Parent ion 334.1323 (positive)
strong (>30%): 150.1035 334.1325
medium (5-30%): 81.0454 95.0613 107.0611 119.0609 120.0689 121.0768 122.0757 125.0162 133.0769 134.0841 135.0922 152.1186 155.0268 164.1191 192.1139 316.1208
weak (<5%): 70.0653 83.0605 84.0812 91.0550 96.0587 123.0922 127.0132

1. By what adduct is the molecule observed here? [M+H]+
2. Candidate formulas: C10H20ClN9S (-0.2 ppm), C17H20ClN3O2 (+1.9 ppm), C10H22F3N5S2 (-5.5 ppm), C13H26Cl2FNO3 (-7.1 ppm), C13H24N3O3PS (-7.7 ppm); 59 CHNOPSFCl formulas within 10 ppm
3. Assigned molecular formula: C17H20ClN3O2
4. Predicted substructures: amide; benzene ring; piperidine; pyrazole; aryl chloride
5. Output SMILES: c1cn[nH]c1C1CCCN(C(=O)COc2cccc(Cl)c2C)C1
6. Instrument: Bruker timsTOF Pro 2
7. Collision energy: stepped 20/40/60 eV
8. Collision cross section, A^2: 166.7
